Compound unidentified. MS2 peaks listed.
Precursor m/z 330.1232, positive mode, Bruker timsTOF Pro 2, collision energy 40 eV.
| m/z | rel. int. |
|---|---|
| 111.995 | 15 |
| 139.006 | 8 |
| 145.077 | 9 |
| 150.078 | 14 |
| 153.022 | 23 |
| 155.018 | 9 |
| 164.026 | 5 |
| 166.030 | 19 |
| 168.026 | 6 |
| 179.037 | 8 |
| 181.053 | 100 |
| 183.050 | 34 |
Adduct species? [M+H]+. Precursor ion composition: C15H17ClN7+. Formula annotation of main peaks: 181.053 C9H10ClN2+; 166.030 C8H7ClN2+; 153.022 C7H6ClN2+. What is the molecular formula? C15H16ClN7. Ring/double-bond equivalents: 11. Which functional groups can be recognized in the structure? aniline nitrogen; pyridine; pyrrolidine; pyrimidine; aryl chloride. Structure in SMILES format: Cc1cc(NC2CCN(c3ncccc3Cl)C2)n2ncnc2n1.
